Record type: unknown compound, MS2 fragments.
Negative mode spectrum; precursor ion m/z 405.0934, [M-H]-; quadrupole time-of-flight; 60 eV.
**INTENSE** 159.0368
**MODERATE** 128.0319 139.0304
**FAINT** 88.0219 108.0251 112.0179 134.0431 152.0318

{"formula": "C19H17ClF2N4O2", "smiles": "O=C(NCCO)c1ccc(NCc2ccn(-c3ccc(F)cc3F)n2)cc1Cl"}
